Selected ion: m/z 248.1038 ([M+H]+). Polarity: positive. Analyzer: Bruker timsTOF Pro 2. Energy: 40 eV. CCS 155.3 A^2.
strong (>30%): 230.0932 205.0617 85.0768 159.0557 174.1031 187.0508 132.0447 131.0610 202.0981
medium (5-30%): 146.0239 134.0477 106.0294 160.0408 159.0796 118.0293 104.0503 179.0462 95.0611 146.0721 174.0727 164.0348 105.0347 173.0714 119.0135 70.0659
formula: C12H13N3O3
name: 2-(piperazin-1-yl)-1,3-benzoxazole-7-carboxylic acid
smiles: c1(C(=O)O)cccc2nc(N3CCNCC3)oc12
